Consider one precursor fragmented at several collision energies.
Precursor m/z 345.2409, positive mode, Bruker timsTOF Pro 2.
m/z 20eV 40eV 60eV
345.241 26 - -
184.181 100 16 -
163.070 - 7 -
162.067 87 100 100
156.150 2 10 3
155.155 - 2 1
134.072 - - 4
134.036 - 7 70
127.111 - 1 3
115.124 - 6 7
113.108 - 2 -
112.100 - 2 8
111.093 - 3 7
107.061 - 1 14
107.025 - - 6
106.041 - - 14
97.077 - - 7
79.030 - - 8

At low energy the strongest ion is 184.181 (C10H22N3+), but at high energy 162.067 (C8H8N3O+) outgrows it.
Q: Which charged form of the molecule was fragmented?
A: [M+H]+
Q: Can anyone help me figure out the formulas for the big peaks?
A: 184.181 C10H22N3+, 162.067 C8H8N3O+, 134.036 C6H4N3O+, 107.061 C6H7N2+, 106.041 C5H4N3+
Q: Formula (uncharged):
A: C18H28N6O
Q: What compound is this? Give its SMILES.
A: N1(C(=O)Nc2cnc(C3CC3)nc2)CCC(N2CCN(CC)CC2)C1
